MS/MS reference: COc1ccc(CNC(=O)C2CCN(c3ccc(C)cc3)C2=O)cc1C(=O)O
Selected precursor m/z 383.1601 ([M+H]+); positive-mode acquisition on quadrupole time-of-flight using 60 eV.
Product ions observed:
* 123.117 -> 31
* 166.019 -> 85
* 201.064 -> 100
* 227.044 -> 32
* 237.115 -> 9
Ion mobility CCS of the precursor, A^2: 195.1
